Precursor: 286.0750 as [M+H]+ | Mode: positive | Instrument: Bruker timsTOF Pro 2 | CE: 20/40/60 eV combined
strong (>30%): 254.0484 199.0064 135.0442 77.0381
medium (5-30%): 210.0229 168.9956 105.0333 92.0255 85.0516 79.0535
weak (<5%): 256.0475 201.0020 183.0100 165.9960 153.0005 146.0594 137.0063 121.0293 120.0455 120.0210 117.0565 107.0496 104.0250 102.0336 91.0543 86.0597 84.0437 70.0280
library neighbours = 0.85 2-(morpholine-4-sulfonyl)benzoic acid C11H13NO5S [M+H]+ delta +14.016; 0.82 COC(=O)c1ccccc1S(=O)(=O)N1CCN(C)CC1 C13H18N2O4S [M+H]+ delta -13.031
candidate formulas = C12H15NO5S (+2.2 ppm), C7H16ClN5O3S (+5.2 ppm), C9H13F2NO7 (+6.0 ppm), C13H16FNOS2 (+7.0 ppm); 34 CHNOPSFCl formulas within 10 ppm
formula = C12H15NO5S
groups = ester; methoxy; sulfonamide; benzene ring; morpholine
smiles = COC(=O)c1ccccc1S(=O)(=O)N1CCOCC1
